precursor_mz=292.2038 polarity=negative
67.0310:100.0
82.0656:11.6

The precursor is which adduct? [M-H]-. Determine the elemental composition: C16H27N3O2. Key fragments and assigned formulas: 82.0656 C5H8N-; 67.0310 C3H3N2-. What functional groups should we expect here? amide, pyrazole. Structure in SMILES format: CC(C)n1nccc1C(=O)NCC1CCOC1C(C)(C)C. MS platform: Bruker timsTOF Pro 2. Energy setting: 60 eV. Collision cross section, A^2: 177.4.
